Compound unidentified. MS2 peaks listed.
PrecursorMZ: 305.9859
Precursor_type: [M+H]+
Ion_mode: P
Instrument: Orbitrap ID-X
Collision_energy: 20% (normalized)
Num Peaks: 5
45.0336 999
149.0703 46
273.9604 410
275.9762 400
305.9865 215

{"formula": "C7H8IN5O", "smiles": "COCn1ncnc1-n1cc(I)cn1"}
